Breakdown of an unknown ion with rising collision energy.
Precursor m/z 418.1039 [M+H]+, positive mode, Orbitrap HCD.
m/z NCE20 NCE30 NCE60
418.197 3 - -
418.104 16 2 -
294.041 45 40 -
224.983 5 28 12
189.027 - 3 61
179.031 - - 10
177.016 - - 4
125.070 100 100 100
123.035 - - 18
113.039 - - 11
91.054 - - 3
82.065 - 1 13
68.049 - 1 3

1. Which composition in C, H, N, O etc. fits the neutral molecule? C17H18F3N3O4S
2. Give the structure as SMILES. Cc1cc(C)nc(OC2CCN(S(=O)(=O)c3ccc(OC(F)(F)F)cc3)C2)n1
